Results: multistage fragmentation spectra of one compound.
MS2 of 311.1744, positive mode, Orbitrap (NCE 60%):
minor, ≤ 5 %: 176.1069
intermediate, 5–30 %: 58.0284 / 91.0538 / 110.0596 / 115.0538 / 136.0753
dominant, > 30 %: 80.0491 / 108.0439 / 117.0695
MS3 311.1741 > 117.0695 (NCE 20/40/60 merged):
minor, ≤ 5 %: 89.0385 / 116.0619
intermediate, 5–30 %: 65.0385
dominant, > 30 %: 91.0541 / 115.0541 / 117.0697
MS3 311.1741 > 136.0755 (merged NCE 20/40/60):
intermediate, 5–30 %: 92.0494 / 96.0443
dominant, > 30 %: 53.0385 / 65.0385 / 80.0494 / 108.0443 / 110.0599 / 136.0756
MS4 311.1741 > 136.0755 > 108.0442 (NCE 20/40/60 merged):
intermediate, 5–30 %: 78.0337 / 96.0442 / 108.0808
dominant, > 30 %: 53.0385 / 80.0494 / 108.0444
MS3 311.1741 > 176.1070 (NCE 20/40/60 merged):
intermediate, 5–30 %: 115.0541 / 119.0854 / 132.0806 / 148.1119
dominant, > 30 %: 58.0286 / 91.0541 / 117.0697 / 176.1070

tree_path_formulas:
C19H23N2O2+ -(C10H14N2O2)-> C9H9+
C19H23N2O2+ -(C11H13NO)-> C8H10NO+ -(C2H4)-> C6H6NO+
C19H23N2O2+ -(C8H9NO)-> C11H14NO+
Adduct	[M+H]+
Formula	C19H22N2O2
Smiles	CCOc1ncccc1CN(C)C(=O)C1(c2ccccc2)CC1
Name	N-[(2-ETHOXYPYRIDIN-3-YL)METHYL]-N-METHYL-1-PHENYLCYCLOPROPANE-1-CARBOXAMIDE
